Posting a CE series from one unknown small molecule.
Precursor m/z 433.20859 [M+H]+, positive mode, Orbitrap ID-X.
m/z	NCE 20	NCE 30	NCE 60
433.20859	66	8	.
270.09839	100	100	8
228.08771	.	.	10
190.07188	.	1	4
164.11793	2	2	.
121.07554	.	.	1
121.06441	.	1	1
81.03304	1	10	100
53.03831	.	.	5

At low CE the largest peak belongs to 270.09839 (C13H12N5O2+); by high CE, 81.03304 (C5H5O+) is largest.
- Main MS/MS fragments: 270.09839 C13H12N5O2+, 228.08771 C11H10N5O+, 81.03304 C5H5O+
- Determine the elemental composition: C22H24N8O2
- Elucidated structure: N1(c2ccccn2)CCN(C(=O)CCc2nnc3ccc(NCc4ccco4)nn23)CC1
